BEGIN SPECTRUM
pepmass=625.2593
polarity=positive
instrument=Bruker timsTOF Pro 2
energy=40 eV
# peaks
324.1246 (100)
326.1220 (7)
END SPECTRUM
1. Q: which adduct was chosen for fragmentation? [2M+Na]+
2. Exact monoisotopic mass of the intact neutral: 301.1348
3. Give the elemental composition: C14H23NO4S
4. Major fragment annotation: 324.1246 C14H23NNaO4S+
